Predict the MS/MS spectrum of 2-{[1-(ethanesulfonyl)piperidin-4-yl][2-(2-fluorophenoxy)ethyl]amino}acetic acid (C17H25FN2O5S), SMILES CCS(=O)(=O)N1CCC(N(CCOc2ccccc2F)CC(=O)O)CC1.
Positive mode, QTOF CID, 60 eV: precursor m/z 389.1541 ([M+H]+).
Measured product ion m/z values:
+ [up to 5%]: 80.0503 168.0819 176.0737 | ++ [5 to 30%]: 82.0654 83.0738 112.1125 122.0271 139.0556 | +++ [over 30%]: 84.0814
Collision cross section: 188.8
